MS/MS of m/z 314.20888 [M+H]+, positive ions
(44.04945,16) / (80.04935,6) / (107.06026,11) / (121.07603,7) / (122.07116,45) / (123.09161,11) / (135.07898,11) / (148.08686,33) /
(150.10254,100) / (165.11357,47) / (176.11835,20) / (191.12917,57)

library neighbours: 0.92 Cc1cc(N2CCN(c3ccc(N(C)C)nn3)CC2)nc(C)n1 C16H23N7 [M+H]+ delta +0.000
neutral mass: 313.2015
formula: C16H23N7
precursor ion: C16H24N7+
fragments: 191.12917 C10H15N4+, 176.11835 C10H14N3+, 165.11357 C8H13N4+, 150.10254 C8H12N3+, 148.08686 C8H10N3+, 135.07898 C7H9N3+, 122.07116 C6H8N3+, 44.04945 C2H6N+
smiles: CCc1cc(N2CCN(c3ccc(N(C)C)nn3)CC2)ncn1
name: 6-[4-(6-Ethylpyrimidin-4-yl)piperazin-1-yl]-N,N-dimethylpyridazin-3-amine
instrument: Orbitrap ID-X
collision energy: 60% (normalized)
